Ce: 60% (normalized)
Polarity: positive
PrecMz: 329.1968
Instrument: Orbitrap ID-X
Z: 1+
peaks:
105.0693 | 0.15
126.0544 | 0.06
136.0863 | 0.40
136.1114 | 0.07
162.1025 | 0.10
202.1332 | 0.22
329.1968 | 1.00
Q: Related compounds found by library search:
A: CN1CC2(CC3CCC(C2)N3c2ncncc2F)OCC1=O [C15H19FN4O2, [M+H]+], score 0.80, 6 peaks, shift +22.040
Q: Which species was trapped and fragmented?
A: [M+H]+
Q: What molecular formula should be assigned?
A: C18H24N4O2
Q: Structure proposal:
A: CN1CC2(CC3CCC(C2)N3c2ccnc(C3CC3)n2)OCC1=O
